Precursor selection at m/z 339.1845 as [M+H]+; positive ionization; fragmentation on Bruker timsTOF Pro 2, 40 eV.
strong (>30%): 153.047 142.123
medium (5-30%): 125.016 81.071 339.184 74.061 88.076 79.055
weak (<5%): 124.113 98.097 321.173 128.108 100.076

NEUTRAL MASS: 338.1761
PRECURSOR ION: C18H28ClN2O2+
FRAGMENTS: 153.047 C9H10Cl+; 142.123 C8H16NO+; 125.016 C7H6Cl+
DIAGNOSTIC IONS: 125.016 = chlorobenzyl
FORMULA: C18H27ClN2O2
RDBE: 6
GROUPS: amide, alcohol, tertiary amine, benzene ring, piperidine, aryl chloride
SMILES: CC(C)(C(=O)NCC1CCCCN1CCO)c1cccc(Cl)c1
